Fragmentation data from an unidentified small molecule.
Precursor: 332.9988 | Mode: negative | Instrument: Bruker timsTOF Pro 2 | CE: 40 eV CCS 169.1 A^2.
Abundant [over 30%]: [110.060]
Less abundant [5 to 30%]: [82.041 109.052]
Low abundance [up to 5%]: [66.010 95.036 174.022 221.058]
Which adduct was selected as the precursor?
[M-H]-
Which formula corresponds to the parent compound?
C11H12Cl2N4O2S
Q: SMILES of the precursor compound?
N(c1nc(C)nn1C)S(=O)(=O)Cc1c(Cl)cccc1Cl
